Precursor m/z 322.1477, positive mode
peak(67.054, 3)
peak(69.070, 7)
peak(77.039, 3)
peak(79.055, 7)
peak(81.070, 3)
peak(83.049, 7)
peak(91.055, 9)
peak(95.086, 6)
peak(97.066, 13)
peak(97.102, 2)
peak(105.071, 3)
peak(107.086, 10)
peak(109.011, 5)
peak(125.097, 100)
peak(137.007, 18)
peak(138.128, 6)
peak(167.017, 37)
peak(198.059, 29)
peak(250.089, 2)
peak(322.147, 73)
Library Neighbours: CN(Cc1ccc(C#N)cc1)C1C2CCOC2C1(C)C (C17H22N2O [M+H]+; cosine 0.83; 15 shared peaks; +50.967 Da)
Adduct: [M+H]+
Candidate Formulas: C7H19ClF3N9 (+0.1 ppm), C17H23NO3S (+1.7 ppm), C18H16FN5 (+4.5 ppm), C14H22ClF2N3O (-4.7 ppm), C17H20FNO4 (+8.7 ppm); 33 CHNOPSFCl formulas within 10 ppm
Formula: C17H23NO3S
Fragments: 198.059 C9H12NO2S+, 167.017 C8H7O2S+, 137.007 C7H5OS+, 125.097 C8H13O+, 97.066 C6H9O+
Name: N-{7,7-dimethyl-2-oxabicyclo[3.2.0]heptan-6-yl}-N-methyl-4H,6H,7H-thieno[3,2-c]pyran-2-carboxamide
Smiles: c1(C(=O)N(C)C2C3CCOC3C2(C)C)cc2c(s1)CCOC2
Instrument: Bruker timsTOF Pro 2
Collision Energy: stepped 20/40/60 eV
Ccs: 177.7
